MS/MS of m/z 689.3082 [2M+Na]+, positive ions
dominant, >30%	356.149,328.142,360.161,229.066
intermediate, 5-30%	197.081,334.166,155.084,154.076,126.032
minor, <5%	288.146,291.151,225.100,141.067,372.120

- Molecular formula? C19H19N5O
- 2D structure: CC1(c2ccccc2)CN(C(=O)Cn2nnnc2-c2ccccc2)C1
- MS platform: Bruker timsTOF Pro 2
- Collision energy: 40 eV
- Collision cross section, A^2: 262.9
